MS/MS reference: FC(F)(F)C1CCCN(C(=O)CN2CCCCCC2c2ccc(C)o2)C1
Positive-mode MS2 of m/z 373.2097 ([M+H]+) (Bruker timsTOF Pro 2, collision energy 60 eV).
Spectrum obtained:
95.0499/100.0 154.0845/27.9[C6H11F3N+] 96.0817/27.7[C6H10N+] 91.0549/26.6 128.0629/22.7 79.0544/20.3[C6H7+] 105.0707/15.7 117.0706/15.1 115.0551/12.7 77.0389/12.4[C6H5+] 134.0968/10.9[C9H12N+] 119.0858/9.2[C9H11+] 81.0704/8.8[C6H9+] 93.0703/8.1[C7H9+] 109.0654/7.7 161.0969/7.6 143.0857/7.5[C11H11+] 84.0811/6.9[C5H10N+] 94.0656/5.5[C6H8N+] 146.0730/5.5[C10H10O+]
Ion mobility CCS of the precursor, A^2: 182.5
